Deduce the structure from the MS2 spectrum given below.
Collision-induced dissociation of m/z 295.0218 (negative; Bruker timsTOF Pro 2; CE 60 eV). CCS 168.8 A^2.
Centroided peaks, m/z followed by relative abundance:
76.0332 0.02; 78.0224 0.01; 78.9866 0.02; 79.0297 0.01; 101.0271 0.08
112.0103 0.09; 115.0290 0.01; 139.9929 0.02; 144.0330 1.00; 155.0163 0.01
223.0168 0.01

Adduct [M-H]- -> M = 295.0218 + 1.0073 = 296.0291 Da
Mass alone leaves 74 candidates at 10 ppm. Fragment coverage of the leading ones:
C12H12N2O3S2 +0.5 ppm, 100%
C8H8F3N4O3P +1.6 ppm, 100%
C9H10F2N2O5S +4.1 ppm, 100%
Coverage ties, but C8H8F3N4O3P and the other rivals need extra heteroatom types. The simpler C12H12N2O3S2 is right (+0.5 ppm; RDBE 8).
Explained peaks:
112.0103 C4H4N2S-, loss of C8H7O3S
101.0271 C7H3N-, loss of C5H8NO3S2
Structural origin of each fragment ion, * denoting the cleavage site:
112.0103 *Nc1ncc(C)s1
Taken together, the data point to Cc1cnc(NC(=O)c2ccc(S(C)(=O)=O)cc2)s1 (C12H12N2O3S2).
